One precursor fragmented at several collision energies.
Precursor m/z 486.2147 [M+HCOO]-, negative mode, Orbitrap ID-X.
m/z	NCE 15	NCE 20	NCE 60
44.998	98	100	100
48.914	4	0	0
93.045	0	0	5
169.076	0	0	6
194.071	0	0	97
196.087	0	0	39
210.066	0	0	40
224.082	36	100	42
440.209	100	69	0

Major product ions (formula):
440.209 C26H26N5O2-; 224.082 C13H10N3O-; 210.066 C12H8N3O-
Composition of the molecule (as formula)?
C26H27N5O2
Known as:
N-(1-BENZYLPIPERIDIN-4-YL)-2-{2-OXO-3-PHENYL-1H,2H,3H-IMIDAZO[4,5-B]PYRIDIN-1-YL}ACETAMIDE
Give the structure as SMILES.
O=C(Cn1c(=O)n(-c2ccccc2)c2ncccc21)NC1CCN(Cc2ccccc2)CC1
